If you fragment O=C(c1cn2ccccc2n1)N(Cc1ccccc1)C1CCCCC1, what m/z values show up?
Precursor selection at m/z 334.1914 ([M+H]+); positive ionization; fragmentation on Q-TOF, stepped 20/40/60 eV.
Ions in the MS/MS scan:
65.0387 26
91.0546 999 C7H7+
117.0449 44 C7H5N2+
131.0593 22
145.0400 147 C8H5N2O+
209.1077 131
235.0872 215 C15H11N2O+
252.1140 280 C15H14N3O+
334.1923 475 C21H24N3O+
